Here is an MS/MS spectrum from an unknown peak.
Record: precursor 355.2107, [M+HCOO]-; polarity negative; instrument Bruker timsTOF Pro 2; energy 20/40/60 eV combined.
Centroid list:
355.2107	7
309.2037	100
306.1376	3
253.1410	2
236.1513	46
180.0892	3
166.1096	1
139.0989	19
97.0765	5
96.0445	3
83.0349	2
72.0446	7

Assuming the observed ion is [M+HCOO]-, M is 355.2107 - 44.9982 = 310.2125 Da.
A 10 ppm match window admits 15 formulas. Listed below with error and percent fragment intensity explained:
C14H26N6O2 +2.5 ppm, 99%
C12H31N4O3P -2.8 ppm, 86%
C13H30N2O6 +6.8 ppm, 83%
C9H24F2N10 -9.2 ppm, 95%
Going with C14H26N6O2 here - most fragments fit it, +2.5 ppm off, RDBE 5.
Product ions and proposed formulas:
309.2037 C14H25N6O2-, loss of formic acid from the adduct (CH2O2)
236.1513 C11H18N5O-, loss of C4H9NO3
139.0989 C6H11N4-, loss of C9H16N2O4
97.0765 C5H9N2-, loss of C10H18N4O4
72.0446 C3H6NO-, loss of C12H21N5O3
Fragment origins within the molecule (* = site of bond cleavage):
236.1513 *C1(O)CCCN(Cc2nnnn2C(C)(C)C)C1
139.0989 *Cc1nnnn1C(C)(C)C
72.0446 *CC(=O)NC
Everything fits CNC(=O)CC1(O)CCCN(Cc2nnnn2C(C)(C)C)C1, a C14H26N6O2 molecule.
